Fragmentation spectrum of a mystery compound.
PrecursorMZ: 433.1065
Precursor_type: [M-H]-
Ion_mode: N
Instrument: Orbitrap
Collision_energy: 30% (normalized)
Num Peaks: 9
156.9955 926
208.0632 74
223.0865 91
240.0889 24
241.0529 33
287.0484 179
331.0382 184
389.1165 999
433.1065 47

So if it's [M-H]-, the molecule itself is 433.1065 + 1.0073 = 434.1138 Da.
Mass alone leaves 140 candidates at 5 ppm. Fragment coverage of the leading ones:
C14H23N6O6PS +0.1 ppm, 100%
C16H26F3O6PS -0.5 ppm, 100%
C12H17F2N10O4P -0.5 ppm, 100%
C20H22N2O7S -2.3 ppm, 100%
Rather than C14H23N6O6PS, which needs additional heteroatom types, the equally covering C20H22N2O7S is selected (-2.3 ppm, RDBE 11).
Formulas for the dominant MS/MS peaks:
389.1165 C19H21N2O5S-, loss of carbon dioxide (CO2)
331.0382 C15H11N2O5S-, loss of C5H10O2
287.0484 C14H11N2O3S-, loss of C6H10O4
241.0529 C11H13O4S-, loss of C9H8N2O3
156.9955 C6H5O3S-, loss of C14H16N2O4
Everything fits Sivelestat, C20H22N2O7S, SMILES CC(C)(C)C(=O)Oc1ccc(S(=O)(=O)Nc2ccccc2C(=O)NCC(=O)O)cc1.
Into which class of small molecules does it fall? Benzoic acids and derivatives
